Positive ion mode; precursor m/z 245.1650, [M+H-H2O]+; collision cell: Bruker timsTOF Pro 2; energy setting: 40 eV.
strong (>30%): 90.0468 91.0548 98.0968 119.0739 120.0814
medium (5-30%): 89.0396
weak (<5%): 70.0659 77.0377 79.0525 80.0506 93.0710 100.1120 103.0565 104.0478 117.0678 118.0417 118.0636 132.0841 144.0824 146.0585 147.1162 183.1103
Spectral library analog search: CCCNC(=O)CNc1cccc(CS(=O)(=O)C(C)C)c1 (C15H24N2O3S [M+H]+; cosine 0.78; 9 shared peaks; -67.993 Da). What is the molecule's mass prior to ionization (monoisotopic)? 262.1681. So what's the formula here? C15H22N2O2. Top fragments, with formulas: 120.0814 C8H10N+; 119.0739 C8H9N+; 98.0968 C6H12N+. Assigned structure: O=C(CNc1cccc(CO)c1)N1CCCCCC1.
